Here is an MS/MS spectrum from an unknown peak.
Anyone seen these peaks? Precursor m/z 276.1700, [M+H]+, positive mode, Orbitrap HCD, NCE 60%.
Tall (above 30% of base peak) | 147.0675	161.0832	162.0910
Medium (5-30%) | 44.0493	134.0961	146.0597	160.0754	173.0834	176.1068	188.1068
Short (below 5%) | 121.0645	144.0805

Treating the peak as [M+H]+ leaves a neutral of 276.1700 - 1.0073 = 275.1627 Da.
We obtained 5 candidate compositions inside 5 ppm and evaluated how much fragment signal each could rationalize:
C10H22ClN7 +0.7 ppm, 15%
C10H21F4N3O +2.4 ppm, 6%
C15H21N3O2 -2.4 ppm, 100%
C8H18FN9O +3.2 ppm, 100%
C8H21N9S -4.9 ppm, 6%
Tie-break: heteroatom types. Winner C15H21N3O2 (-2.4 ppm, RDBE 7); runner-up C8H18FN9O needs more element kinds.
Interpreting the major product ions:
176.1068 C11H14NO+, loss of C4H8N2O
173.0834 C11H11NO+, loss of C4H11N2O
162.0910 C10H12NO+, loss of C5H10N2O
161.0832 C10H11NO+, loss of C5H11N2O
147.0675 C9H9NO+, loss of C6H13N2O
146.0597 C9H8NO+, loss of C6H14N2O
44.0493 C2H6N+, loss of C13H16N2O2
Answer: physostigmine; C15H21N3O2; CNC(=O)Oc1ccc2c(c1)C1(C)CCN(C)C1N2C
What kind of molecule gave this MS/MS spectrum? Indoles and derivatives / Pyrroloindoles
